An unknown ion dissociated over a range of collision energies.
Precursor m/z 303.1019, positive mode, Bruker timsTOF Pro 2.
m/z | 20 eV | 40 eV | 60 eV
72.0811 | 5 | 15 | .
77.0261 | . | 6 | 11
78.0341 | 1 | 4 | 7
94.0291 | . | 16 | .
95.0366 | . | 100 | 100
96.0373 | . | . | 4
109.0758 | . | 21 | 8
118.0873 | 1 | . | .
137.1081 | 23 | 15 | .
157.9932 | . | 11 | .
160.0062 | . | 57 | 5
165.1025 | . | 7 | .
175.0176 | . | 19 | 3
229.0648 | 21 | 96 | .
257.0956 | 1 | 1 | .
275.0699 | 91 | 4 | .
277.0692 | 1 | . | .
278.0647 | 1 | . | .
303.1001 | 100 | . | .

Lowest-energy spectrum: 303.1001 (C12H19N2O5S+) on top. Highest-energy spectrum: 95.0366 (C5H5NO+) on top.
Which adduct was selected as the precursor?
[M+H]+
Exercise: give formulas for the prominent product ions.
275.0699 C10H15N2O5S+; 229.0648 C9H13N2O3S+; 175.0176 C5H7N2O3S+; 160.0062 C5H6NO3S+; 95.0366 C5H5NO+; 94.0291 C5H4NO+; 77.0261 C5H3N+; 72.0811 C4H10N+
Q: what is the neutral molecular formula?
C12H18N2O5S
Report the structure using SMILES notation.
CCOc1ccc(S(=O)(=O)NC(C(=O)O)C(C)C)cn1
